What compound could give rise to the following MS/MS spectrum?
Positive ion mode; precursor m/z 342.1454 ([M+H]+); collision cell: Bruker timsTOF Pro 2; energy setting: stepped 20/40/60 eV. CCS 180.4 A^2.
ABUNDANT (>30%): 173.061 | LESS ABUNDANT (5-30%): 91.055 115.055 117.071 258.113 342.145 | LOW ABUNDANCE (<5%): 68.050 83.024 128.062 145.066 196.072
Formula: C18H19N3O4
Smiles: Cc1noc(C2CC(O)CN2C(=O)c2oc3c(C)cccc3c2C)n1
